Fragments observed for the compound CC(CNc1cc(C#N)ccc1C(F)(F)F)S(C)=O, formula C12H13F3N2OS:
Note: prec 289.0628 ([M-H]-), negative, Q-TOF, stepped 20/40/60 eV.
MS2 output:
155.061 65 C10H7N2-
165.046 146
170.022 70 C8H3F3N-
183.017 67 C8H2F3N2-
185.032 45 C8H4F3N2-
185.052 218 C11H6FN2-
225.065 999 C11H8F3N2-
289.064 105 C12H12F3N2OS-
